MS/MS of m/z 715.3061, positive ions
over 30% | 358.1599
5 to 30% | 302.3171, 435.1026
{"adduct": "[2M+H]+", "neutral_mass": "357.1511", "formula": "C19H23N3O2S", "instrument": "Bruker timsTOF Pro 2", "collision_energy": "stepped 20/40/60 eV", "ccs": "282.8"}
